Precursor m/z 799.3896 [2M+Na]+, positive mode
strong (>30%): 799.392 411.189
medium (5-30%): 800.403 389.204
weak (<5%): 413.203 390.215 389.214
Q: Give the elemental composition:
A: C21H28N2O5
Q: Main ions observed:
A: 411.189 C21H28N2NaO5+
Q: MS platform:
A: Bruker timsTOF Pro 2
Q: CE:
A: 20 eV
Q: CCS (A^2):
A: 279.8
